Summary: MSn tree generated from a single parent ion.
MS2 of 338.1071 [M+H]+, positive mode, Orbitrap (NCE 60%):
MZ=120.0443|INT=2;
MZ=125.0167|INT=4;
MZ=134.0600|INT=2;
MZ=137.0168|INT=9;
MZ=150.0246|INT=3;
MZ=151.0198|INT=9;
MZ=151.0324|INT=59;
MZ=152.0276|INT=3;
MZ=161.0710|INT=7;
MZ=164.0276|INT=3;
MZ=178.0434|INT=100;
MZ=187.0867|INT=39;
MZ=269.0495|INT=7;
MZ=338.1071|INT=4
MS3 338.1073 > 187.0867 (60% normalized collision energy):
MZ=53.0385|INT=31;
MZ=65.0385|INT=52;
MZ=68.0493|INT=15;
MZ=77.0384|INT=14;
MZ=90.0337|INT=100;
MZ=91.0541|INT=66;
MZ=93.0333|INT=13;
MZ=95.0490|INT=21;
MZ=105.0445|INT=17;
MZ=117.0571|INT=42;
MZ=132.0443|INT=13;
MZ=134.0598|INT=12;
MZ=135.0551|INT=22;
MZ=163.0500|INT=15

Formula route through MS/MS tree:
C17H16N5OS+ -(C6H5N3S)-> C11H11N2O+
Neutral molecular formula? C17H15N5OS. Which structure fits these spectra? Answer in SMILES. n1c(N2CCN(c3nc4ccccc4o3)CC2)sc2ccncc12.
